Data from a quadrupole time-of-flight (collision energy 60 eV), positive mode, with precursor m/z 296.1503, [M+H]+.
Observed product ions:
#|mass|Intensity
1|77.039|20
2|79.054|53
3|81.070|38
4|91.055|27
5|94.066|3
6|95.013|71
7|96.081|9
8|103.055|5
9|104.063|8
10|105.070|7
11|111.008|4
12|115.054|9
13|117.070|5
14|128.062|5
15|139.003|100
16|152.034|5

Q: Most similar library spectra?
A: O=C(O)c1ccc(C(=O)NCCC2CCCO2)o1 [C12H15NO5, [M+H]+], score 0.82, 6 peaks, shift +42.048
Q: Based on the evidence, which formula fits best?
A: C15H21NO5
Q: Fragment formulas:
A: 152.034 C7H6NO3+; 139.003 C6H3O4+; 96.081 C6H10N+; 95.013 C5H3O2+; 91.055 C7H7+; 81.070 C6H9+; 79.054 C6H7+; 77.039 C6H5+
Q: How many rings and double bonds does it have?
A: 6
Q: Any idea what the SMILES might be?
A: CCOC1CC(N(C)C(=O)c2ccc(C(=O)O)o2)C1(C)C
